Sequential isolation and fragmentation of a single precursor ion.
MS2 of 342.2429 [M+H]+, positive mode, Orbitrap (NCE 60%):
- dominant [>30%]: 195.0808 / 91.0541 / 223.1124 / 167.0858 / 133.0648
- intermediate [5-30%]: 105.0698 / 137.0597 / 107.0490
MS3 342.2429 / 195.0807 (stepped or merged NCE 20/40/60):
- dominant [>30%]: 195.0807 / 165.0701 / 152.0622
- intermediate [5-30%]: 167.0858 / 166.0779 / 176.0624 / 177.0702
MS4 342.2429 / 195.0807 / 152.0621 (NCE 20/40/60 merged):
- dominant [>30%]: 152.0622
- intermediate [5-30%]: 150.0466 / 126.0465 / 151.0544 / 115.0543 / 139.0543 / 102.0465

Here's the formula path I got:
C22H32NO2+, minus C8H21NO gives C14H11O+, minus C2H3O gives C12H8+
1. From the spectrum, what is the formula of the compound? C22H31NO2
2. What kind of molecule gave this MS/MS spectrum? Diphenylmethanes
3. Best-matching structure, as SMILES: CC(C)N(CCC(c1ccccc1)c1cc(CO)ccc1O)C(C)C
4. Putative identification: Desfesoterodine
